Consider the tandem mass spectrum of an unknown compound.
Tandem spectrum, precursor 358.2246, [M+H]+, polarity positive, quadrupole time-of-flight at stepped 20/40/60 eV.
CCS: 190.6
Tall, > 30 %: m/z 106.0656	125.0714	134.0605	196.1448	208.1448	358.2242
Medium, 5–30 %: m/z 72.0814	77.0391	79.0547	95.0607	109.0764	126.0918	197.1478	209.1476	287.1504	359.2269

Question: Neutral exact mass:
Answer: 357.2165
Question: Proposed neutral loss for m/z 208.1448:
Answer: C8H10N2O
Question: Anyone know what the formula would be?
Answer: C19H27N5O2
Question: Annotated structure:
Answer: CCN1CCOC(CNC(=O)c2cc[nH]c2C2CC2)C1c1cnn(C)c1
